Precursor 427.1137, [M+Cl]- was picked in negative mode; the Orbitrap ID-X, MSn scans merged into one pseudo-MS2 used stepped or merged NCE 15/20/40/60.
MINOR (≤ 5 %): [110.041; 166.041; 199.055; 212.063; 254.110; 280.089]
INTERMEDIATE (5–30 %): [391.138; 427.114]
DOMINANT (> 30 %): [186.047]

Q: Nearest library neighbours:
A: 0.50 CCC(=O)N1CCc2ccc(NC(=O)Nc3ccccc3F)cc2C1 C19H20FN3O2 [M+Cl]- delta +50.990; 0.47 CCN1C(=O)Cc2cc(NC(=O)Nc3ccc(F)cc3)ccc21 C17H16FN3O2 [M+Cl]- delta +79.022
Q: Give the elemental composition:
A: C22H18F2N4O
Q: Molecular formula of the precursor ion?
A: C22H18ClF2N4O-
Q: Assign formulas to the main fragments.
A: 391.138 C22H17F2N4O-; 280.089 C16H11FN3O-; 186.047 C10H5FN3-; 110.041 C6H5FN-
Q: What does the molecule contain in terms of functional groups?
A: amide; nitrile; benzene ring; pyridine; piperidine; aryl fluoride
Q: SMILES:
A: N#Cc1cnc2ccc(F)cc2c1N1CCC(C(=O)Nc2ccc(F)cc2)CC1
